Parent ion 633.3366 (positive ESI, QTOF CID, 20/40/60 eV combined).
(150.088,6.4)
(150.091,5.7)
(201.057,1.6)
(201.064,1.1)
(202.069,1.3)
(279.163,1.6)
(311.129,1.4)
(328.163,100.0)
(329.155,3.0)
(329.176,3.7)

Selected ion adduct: [2M+Na]+. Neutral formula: C16H23N3O3. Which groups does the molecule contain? alcohol; urea; pyridine; pyrrolidine. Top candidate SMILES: CCOc1ccc(NC(=O)N2CCC3CCC(O)C32)nc1C. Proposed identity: rac-(3aR,6S,6aS)-N-(5-ethoxy-6-methylpyridin-2-yl)-6-hydroxy-octahydrocyclopenta[b]pyrrole-1-carboxamide.
